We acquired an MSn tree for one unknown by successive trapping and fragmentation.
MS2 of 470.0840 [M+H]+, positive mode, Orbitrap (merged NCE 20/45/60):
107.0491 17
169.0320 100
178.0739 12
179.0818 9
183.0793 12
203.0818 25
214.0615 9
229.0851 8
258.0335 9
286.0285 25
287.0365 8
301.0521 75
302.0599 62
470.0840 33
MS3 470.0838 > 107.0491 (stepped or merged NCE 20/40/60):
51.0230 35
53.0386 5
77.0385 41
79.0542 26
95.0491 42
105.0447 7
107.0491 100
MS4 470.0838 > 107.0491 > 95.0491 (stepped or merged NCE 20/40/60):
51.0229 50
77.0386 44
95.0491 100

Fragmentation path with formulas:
C22H20N3O5S2+ -(C15H13N3O4S2)-> C7H7O+ -(C)-> C6H7O+
{"formula": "C22H19N3O5S2", "smiles": "COc1cc2ncn(-c3cc(OCc4ccccc4S(C)(=O)=O)c(C#N)s3)c2cc1OC"}
